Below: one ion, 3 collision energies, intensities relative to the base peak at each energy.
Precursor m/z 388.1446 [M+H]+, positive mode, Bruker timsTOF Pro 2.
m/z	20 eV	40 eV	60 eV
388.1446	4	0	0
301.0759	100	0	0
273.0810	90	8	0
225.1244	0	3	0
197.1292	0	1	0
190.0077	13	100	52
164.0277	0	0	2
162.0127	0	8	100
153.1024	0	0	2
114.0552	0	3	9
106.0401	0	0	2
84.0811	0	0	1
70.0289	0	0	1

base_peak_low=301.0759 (C14H13N4O2S+); base_peak_high=162.0127 (C7H4N3S+)
- Interpreted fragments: 301.0759 C14H13N4O2S+, 273.0810 C13H13N4OS+, 190.0077 C8H4N3OS+, 162.0127 C7H4N3S+
- Assigned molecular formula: C18H21N5O3S
- Annotation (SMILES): O=C(C1CCCCN1C(=O)c1cnc(-c2ncccn2)s1)N1CCOCC1
